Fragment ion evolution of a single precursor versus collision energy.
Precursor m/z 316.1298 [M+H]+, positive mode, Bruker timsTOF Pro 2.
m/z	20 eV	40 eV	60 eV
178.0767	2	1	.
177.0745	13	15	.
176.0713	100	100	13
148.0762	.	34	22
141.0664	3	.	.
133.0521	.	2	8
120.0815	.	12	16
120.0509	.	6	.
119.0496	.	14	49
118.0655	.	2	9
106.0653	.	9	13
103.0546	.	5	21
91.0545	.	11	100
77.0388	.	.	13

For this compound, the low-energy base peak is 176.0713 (C10H10NO2+) and the high-energy base peak is 91.0545 (C7H7+).
FRAGMENTS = 176.0713 C10H10NO2+, 148.0762 C9H10NO+, 120.0815 C8H10N+, 119.0496 C8H7O+, 106.0653 C7H8N+, 103.0546 C8H7+, 91.0545 C7H7+, 77.0388 C6H5+
FORMULA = C16H17N3O4
SMILES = CC(NC(=O)NCc1ccco1)c1ccc2c(c1)NC(=O)CO2
